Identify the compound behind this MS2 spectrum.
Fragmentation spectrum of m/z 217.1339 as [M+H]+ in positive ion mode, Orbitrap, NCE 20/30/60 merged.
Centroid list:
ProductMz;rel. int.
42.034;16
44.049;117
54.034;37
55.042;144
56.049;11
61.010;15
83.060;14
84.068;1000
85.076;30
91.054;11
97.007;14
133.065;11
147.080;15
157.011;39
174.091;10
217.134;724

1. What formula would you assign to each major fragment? 84.068 C4H8N2+; 55.042 C3H5N+; 44.049 C2H6N+
2. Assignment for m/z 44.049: C2H6N+
3. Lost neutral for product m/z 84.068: C9H9O
4. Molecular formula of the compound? C13H16N2O
5. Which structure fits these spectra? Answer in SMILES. c1ccc(C2CC2)c(OCC2=NCCN2)c1
6. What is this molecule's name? cirazoline
